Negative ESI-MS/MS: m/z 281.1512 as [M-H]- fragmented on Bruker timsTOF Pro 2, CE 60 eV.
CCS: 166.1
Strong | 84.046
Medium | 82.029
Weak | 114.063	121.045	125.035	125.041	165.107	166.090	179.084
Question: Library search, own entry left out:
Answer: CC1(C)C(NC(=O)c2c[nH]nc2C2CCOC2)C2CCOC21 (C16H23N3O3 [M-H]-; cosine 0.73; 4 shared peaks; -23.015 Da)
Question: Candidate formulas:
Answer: C14H22N2O4 (+1.8 ppm), C15H23FN2S (+6.7 ppm), C12H19FN6O (-7.0 ppm), C13H25F2O2P (+8.7 ppm), C14H23ClN4 (-9.4 ppm); 17 CHNOPSFCl formulas within 10 ppm
Question: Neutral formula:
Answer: C14H22N2O4
Question: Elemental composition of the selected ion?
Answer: C14H21N2O4-
Question: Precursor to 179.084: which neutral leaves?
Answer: C5H10O2
Question: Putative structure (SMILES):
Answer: CC(C)C(C(=O)N1CCC(C(=O)O)C1)N1CCCC1=O
Question: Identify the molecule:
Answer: 1-[3-methyl-2-(2-oxopyrrolidin-1-yl)butanoyl]pyrrolidine-3-carboxylic acid
